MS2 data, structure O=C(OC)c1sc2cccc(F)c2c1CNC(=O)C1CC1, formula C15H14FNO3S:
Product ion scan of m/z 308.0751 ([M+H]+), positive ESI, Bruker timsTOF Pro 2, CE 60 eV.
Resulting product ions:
- large: 165.018 [C9H6FS+],193.013 [C10H6FOS+]
- medium: 121.046,133.046,145.011,152.010 [C8H5FS+],178.997 [C9H4FOS+]
- small: 101.039,107.030,151.002 [C8H4FS+],164.010 [C9H5FS+],223.023 [C11H8FO2S+]
Collision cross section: 163.7
